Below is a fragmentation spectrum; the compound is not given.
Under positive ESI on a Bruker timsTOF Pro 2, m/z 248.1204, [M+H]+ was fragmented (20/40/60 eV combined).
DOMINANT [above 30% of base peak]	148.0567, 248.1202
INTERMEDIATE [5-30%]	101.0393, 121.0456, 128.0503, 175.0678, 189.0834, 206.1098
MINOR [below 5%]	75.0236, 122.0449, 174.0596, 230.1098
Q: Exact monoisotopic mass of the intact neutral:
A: 247.1121
Q: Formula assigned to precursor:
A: C13H15FN3O+
Q: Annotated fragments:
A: 206.1098 C11H13FN3+; 175.0678 C10H8FN2+; 148.0567 C9H7FN+
Q: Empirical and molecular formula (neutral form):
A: C13H14FN3O
Q: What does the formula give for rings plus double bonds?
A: 8
Q: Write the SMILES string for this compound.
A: CC(=O)NCc1cc(F)ccc1-n1ccnc1C
